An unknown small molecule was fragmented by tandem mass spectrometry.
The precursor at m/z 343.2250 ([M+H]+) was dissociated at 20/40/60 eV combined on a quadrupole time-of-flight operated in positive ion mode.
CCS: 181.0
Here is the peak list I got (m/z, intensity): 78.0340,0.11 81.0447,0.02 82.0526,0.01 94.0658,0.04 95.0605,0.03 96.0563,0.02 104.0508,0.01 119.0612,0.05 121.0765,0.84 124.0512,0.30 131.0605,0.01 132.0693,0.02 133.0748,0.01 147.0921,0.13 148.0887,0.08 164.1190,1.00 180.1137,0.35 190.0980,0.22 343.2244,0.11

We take [M+H]+, so the intact neutral weighs 343.2250 - 1.0073 = 342.2177 Da.
A 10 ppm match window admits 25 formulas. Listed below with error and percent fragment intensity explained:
C15H27FN6O2 -0.7 ppm, 93%
C16H31N4O2P -2.2 ppm, 93%
C18H26N6O +2.7 ppm, 100%
C15H30N6OS -7.2 ppm, 93%
C18H26N6O is favoured by the fragmentation data (+2.7 ppm; RDBE 9).
Main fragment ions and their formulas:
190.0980 C10H12N3O+, loss of C8H15N3
180.1137 C9H14N3O+, loss of C9H13N3
164.1190 C9H14N3+, loss of C9H13N3O
148.0887 C8H10N3+, loss of C10H17N3O
147.0921 C9H11N2+, loss of C9H16N4O
124.0512 C5H6N3O+, loss of C13H21N3
121.0765 C7H9N2+, loss of C11H18N4O
119.0612 C7H7N2+, loss of C11H20N4O
78.0340 C5H4N+, loss of C13H23N5O
Which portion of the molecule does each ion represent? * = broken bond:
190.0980 *C(=O)N1CCN(c2ccccn2)CC1
180.1137 *C(=O)Nc1cnn(C(C)CC)c1C
164.1190 *N1CCN(c2ccccn2)CC1
147.0921 *CCN(CC*)c1ccccn1
The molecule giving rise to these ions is O=C(Nc1cnn(C(C)CC)c1C)N1CCN(c2ccccn2)CC1 (C18H26N6O).
